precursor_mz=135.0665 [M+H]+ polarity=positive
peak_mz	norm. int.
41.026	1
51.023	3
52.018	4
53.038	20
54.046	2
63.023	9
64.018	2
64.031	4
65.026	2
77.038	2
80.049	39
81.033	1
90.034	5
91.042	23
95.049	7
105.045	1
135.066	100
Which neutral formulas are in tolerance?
C6H6N4 (-0.2 ppm)
Which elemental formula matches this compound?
C6H6N4
What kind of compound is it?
Benzotriazoles
What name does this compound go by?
1-aminobenzotriazole
Structure, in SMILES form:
c1cccc2c1nnn2N
Which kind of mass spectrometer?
Orbitrap ID-X, MSn scans merged into one pseudo-MS2
CE:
stepped or merged NCE 20/40/45/60
